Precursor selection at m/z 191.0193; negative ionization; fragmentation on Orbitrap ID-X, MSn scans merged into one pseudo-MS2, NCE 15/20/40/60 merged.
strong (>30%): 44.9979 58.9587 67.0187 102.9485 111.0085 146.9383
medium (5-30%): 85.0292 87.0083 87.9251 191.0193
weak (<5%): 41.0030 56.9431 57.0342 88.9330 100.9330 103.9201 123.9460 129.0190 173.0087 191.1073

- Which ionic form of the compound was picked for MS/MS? [M-H]-
- Neutral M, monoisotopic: 192.0270
- Possible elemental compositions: C7H7ClF2N2 (0.0 ppm), C6H8O7 (-2.2 ppm), C7H9FO3S (+4.9 ppm); 4 CHNOPSFCl formulas within 5 ppm
- Write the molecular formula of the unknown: C6H8O7
- Assign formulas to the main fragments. 129.0190 C5H5O4-, 111.0085 C5H3O3-, 87.0083 C3H3O3-, 85.0292 C4H5O2-, 67.0187 C4H3O-, 57.0342 C3H5O-, 44.9979 CHO2-, 41.0030 C2HO-
- Compute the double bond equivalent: 3
- Chemotaxonomic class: Carboxylic acids and derivatives / Tricarboxylic acids and derivatives
- Which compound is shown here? citric acid
- Compound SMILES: O=C(O)CC(O)(CC(=O)O)C(=O)O
- Detected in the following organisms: Caenorhabditis elegans, Aronia melanocarpa, Vaccinium macrocarpon, Punica granatum, among others
